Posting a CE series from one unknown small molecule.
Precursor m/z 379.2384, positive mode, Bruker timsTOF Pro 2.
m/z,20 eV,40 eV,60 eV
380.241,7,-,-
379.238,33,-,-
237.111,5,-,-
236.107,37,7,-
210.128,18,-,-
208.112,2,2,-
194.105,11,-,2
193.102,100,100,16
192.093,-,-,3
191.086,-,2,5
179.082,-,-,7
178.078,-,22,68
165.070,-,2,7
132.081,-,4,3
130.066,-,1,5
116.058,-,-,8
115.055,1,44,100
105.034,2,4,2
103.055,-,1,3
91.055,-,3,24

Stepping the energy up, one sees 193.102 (C15H13+) lose its lead to 115.055 (C9H7+).
adduct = [M+H]+
fragments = 236.107 C16H14NO+; 210.128 C15H16N+; 193.102 C15H13+; 178.078 C14H10+; 115.055 C9H7+; 91.055 C7H7+
formula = C24H30N2O2
smiles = CC1CC(CCNC(=O)N2Cc3ccccc3CC2c2ccccc2)CCO1
